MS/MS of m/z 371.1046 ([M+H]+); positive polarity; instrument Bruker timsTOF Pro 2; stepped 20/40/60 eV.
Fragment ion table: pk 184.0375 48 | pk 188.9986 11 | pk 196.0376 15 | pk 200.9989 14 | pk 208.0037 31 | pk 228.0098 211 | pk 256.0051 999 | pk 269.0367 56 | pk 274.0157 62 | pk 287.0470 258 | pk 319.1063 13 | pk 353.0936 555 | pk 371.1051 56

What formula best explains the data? C17H17F3N2O2S. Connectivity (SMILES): CN(CC1(CO)CC1)C(=O)c1csc(-c2cccc(C(F)(F)F)c2)n1.
